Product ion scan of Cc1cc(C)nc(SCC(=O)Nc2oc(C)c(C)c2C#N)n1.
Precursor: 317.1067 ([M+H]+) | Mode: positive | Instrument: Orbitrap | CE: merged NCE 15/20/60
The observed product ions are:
mass/charge,RelativeIntensity
94.065,0.37
95.073,0.07
136.021,0.03
153.048,0.57
178.043,0.02
181.043,0.36
244.054,0.03
256.054,0.04
272.086,0.07
300.080,1.00
317.105,0.08
